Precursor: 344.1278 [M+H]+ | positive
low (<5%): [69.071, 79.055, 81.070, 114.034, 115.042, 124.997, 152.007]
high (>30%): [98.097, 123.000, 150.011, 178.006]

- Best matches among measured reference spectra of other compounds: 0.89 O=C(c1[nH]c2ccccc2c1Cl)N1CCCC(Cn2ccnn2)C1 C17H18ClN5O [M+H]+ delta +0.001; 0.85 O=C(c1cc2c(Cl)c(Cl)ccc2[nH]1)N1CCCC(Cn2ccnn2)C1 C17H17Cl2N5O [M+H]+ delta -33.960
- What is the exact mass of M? 343.1200
- Which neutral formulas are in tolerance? C17H18ClN5O (+1.6 ppm), C17H20F3NOS (-3.6 ppm), C18H21N3S2 (+8.3 ppm); 69 CHNOPSFCl formulas within 10 ppm
- Empirical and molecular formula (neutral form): C17H18ClN5O
- Peak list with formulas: 178.006 C9H5ClNO+, 150.011 C8H5ClN+, 98.097 C6H12N+
- functional_groups: amide; benzene ring; indole; piperidine; aryl chloride
- Known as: 3-chloro-2-{4-[(1H-1,2,4-triazol-1-yl)methyl]piperidine-1-carbonyl}-1H-indole
- Proposed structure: O=C(c1[nH]c2ccccc2c1Cl)N1CCC(Cn2cncn2)CC1
- Which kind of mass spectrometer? Bruker timsTOF Pro 2
- Which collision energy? 60 eV
- Collision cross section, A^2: 181.8
